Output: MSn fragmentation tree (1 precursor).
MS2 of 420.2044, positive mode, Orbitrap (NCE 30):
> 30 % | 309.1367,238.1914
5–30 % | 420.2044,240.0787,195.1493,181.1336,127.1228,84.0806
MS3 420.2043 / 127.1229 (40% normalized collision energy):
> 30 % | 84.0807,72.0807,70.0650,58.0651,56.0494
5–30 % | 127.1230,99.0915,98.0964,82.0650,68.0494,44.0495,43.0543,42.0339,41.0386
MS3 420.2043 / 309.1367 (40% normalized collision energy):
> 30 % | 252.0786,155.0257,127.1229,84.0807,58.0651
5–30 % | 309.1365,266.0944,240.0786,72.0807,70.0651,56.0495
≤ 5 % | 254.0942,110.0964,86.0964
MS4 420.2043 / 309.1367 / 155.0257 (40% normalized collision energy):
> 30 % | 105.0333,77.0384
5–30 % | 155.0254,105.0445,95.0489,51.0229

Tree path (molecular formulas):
C22H31ClN3O3+, minus C15H16ClNO3 gives C7H15N2+
C22H31ClN3O3+, minus C6H9NO gives C16H22ClN2O2+, minus C8H14N2O gives C8H8ClO+
ADDUCT: [M+H]+
FORMULA: C22H30ClN3O3
NAME: 3-{4-[2-(3-CHLORO-4-METHOXYPHENYL)ACETYL]-1,4-DIAZEPAN-1-YL}-1-(CYCLOPROPYLMETHYL)PYRROLIDIN-2-ONE
SMILES: COc1ccc(CC(=O)N2CCCN(C3CCN(CC4CC4)C3=O)CC2)cc1Cl
